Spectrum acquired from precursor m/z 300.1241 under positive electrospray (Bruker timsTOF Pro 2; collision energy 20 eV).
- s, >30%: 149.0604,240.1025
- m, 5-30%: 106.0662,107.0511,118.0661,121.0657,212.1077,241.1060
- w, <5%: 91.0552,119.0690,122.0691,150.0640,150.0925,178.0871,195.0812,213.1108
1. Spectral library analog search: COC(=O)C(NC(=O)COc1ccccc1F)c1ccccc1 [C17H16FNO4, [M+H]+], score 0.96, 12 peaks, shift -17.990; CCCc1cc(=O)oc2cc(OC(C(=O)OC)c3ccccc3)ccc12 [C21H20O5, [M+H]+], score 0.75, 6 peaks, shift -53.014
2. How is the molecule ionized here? [M+H]+
3. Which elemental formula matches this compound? C17H17NO4
4. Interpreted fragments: 240.1025 C15H14NO2+; 149.0604 C9H9O2+; 118.0661 C8H8N+
5. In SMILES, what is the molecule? COC(=O)C(NC(=O)COc1ccccc1)c1ccccc1
